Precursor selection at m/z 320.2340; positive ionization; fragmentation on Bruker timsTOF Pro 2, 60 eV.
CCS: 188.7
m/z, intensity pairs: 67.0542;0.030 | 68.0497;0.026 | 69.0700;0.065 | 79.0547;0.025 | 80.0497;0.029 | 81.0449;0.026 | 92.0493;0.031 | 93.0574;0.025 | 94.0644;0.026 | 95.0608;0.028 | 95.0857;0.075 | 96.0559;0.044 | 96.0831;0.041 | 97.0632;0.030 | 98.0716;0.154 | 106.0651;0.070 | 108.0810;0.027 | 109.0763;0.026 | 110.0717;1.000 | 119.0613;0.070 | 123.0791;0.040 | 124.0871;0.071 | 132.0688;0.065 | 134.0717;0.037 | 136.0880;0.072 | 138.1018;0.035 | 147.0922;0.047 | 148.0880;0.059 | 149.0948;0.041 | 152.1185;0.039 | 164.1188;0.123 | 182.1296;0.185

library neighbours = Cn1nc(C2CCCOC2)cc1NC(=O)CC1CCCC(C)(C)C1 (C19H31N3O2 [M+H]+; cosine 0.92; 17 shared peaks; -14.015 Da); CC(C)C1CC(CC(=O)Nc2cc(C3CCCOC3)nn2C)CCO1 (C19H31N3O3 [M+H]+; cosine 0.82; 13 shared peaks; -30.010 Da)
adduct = [M+H]+
neutral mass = 319.2260
candidate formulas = C18H29N3O2 (+2.3 ppm), C17H34ClNO2 (-3.4 ppm), C13H30ClN7 (+5.0 ppm), C11H26FN9O (+7.2 ppm); 10 CHNOPSFCl formulas within 10 ppm
formula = C18H29N3O2
fragments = 182.1296 C9H16N3O+, 164.1188 C9H14N3+, 110.0717 C5H8N3+, 98.0716 C4H8N3+, 95.0857 C7H11+
groups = amide, pyrazole
smiles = CC1CCCC(CC(=O)Nc2cc(C3CCCOC3)nn2C)C1
